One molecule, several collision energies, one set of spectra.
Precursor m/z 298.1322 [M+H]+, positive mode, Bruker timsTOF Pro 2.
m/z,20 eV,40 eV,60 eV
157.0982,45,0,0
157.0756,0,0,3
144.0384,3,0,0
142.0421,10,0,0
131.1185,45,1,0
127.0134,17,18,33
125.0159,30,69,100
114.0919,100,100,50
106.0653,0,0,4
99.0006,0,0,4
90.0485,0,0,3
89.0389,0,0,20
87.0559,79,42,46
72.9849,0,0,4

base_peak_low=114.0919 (C6H12NO+); base_peak_high=125.0159 (C7H6Cl+)
{"fragments": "157.0982 C7H13N2O2+, 131.1185 C6H15N2O+, 125.0159 C7H6Cl+, 114.0919 C6H12NO+, 89.0389 C7H5+, 87.0559 C3H7N2O+", "formula": "C14H20ClN3O2", "smiles": "CC(C)C(=O)NCCNC(=O)NCc1ccc(Cl)cc1"}
